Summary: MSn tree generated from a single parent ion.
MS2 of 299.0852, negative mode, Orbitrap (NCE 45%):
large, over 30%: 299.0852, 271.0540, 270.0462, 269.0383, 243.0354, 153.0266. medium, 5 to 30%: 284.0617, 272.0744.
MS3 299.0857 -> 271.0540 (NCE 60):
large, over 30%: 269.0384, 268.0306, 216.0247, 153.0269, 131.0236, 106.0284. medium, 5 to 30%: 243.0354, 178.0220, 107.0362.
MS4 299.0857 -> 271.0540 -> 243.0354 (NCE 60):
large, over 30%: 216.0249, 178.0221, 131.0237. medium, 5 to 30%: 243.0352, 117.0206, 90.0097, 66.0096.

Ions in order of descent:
C14H9F2N6- -(C2H4)-> C12H5F2N6- -(CH2N)-> C11H3F2N5-
- By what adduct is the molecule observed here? [M-H]-
- Which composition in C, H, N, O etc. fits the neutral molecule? C14H10F2N6
- Identify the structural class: Purines and purine derivatives
- Tentative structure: CCn1cnc2c(Nc3cc(F)cc(F)c3)nc(C#N)nc21
- What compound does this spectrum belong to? Cruzain-IN-1
